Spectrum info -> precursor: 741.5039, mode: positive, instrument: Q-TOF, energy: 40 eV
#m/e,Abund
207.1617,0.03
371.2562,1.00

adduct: [2M+H]+
neutral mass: 370.2481
formula: C20H30N6O
fragments: 371.2562 C20H31N6O+
smiles: CCn1nc(C)c(CC(=O)N2CCCC2c2nnc3n2CCCCC3)c1C
